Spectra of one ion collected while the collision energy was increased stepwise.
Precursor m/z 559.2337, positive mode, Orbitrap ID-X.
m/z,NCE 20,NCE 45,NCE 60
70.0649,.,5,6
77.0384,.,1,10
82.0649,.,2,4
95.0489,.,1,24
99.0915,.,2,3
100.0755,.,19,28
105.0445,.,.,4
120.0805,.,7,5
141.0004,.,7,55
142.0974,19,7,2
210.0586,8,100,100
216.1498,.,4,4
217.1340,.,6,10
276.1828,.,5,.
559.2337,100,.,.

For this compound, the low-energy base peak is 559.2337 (C26H35N6O6S+) and the high-energy base peak is 210.0586 (C10H12NO2S+).
Adduct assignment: [M+H]+. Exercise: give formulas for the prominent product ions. 217.1340 C13H17N2O+, 210.0586 C10H12NO2S+, 142.0974 C6H12N3O+, 141.0004 C6H5O2S+, 100.0755 C5H10NO+, 77.0384 C6H5+. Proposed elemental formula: C26H34N6O6S. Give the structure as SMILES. NC(N)=NCCCCC(=O)Nc1ccc(CC(NC(=O)C2CCCN2S(=O)(=O)c2ccccc2)C(=O)O)cc1.
